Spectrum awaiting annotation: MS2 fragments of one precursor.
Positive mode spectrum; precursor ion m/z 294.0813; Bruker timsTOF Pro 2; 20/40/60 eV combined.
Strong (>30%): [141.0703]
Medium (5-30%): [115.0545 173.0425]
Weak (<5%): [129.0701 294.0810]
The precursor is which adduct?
[M+H]+
Neutral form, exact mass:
293.0735
Precursor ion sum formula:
C15H12N5S+
Which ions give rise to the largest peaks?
173.0425 C11H9S+, 141.0703 C11H9+
Looking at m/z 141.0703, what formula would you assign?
C11H9+
What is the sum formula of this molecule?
C15H11N5S
How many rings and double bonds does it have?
13
What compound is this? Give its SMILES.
c1ccc2c(CSc3ccc4nnnn4n3)cccc2c1
